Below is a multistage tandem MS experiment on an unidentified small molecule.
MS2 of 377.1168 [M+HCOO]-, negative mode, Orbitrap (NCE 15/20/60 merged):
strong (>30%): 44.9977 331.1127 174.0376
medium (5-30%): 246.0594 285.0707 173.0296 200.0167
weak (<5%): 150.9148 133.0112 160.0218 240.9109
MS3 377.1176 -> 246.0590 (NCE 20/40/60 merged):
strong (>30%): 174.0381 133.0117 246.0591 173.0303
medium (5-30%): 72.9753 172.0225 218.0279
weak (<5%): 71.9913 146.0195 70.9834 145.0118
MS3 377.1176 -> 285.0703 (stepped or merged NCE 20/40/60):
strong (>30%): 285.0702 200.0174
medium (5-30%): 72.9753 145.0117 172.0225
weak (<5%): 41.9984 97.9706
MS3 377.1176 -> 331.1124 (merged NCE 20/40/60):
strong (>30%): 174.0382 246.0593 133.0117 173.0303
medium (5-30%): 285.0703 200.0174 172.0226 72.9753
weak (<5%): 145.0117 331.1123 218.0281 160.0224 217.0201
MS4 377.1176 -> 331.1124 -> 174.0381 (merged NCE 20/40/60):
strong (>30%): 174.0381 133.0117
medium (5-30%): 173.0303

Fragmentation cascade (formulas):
C18H21N2O5S- -(C5H9NO3)-> C13H12NO2S-
C18H21N2O5S- -(C3H8O3)-> C15H13N2O2S-
C18H21N2O5S- -(CH2O2)-> C17H19N2O3S- -(C7H11NO3)-> C10H8NS-
Formula: C17H20N2O3S
Smiles: CCCNC(=O)Nc1cc(-c2ccccc2)sc1C(=O)OCC
